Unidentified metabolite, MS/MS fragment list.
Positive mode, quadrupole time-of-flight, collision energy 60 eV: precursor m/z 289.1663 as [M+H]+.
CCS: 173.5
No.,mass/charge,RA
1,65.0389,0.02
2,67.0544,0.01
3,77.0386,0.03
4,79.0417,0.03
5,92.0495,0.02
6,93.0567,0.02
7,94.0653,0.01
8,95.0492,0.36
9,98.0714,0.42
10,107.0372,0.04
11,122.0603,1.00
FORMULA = C15H20N4O2
SMILES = COc1ccc(NC(=O)CC(C)n2nc(C)nc2C)cc1
